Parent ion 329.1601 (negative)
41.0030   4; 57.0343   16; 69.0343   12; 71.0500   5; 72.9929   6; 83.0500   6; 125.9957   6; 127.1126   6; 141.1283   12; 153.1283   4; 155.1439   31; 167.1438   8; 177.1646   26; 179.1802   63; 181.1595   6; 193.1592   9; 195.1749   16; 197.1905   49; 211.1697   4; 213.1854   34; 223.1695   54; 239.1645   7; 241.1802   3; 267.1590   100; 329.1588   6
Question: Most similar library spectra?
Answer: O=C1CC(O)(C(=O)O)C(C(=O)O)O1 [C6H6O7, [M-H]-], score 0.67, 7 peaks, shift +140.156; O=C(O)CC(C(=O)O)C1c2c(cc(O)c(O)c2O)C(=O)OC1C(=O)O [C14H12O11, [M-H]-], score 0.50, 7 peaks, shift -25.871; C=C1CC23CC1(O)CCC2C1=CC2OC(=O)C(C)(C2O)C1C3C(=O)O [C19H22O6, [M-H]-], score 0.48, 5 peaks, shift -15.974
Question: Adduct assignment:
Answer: [M-H]-
Question: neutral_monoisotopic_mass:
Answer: 330.1679
Question: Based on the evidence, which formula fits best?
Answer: C16H26O7
Question: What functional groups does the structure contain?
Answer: carboxylic acid; lactone; alcohol; long alkyl chain
Question: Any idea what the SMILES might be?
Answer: CCCCCCCCCCC1C(=O)OC(C(=O)O)C1(O)C(=O)O
Question: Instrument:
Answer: Orbitrap ID-X
Question: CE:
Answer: 30% (normalized)
